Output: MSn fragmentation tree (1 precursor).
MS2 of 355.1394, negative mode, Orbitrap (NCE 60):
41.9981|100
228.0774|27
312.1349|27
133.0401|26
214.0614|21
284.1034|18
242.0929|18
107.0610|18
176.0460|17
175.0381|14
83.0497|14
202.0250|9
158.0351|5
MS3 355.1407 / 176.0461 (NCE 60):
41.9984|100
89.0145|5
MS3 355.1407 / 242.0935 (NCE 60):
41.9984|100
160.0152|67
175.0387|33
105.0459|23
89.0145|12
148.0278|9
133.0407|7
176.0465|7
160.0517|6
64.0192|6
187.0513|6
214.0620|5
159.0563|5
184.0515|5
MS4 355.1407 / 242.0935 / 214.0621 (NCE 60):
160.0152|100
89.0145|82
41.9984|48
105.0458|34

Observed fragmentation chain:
C18H19N4O4-, minus C10H13NO2 gives C8H6N3O2-
{"adduct": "[M-H]-", "formula": "C18H20N4O4", "smiles": "Cc1cc(C(=O)NC2C3CCOC3C23CCC3)nc2[nH]c(=O)[nH]c(=O)c12"}
